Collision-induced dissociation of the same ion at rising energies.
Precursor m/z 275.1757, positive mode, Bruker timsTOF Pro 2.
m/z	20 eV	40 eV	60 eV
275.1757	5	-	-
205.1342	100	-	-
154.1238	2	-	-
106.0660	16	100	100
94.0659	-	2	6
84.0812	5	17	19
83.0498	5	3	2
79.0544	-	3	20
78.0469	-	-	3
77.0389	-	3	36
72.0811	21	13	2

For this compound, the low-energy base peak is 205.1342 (C12H17N2O+) and the high-energy base peak is 106.0660 (C7H8N+).
ADDUCT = [M+H]+
FRAGMENTS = 205.1342 C12H17N2O+, 106.0660 C7H8N+, 84.0812 C5H10N+, 79.0544 C6H7+, 77.0389 C6H5+, 72.0811 C4H10N+
FORMULA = C16H22N2O2
SMILES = C1(CN(CC(=O)Nc2ccccc2)C2CC2)CCOC1
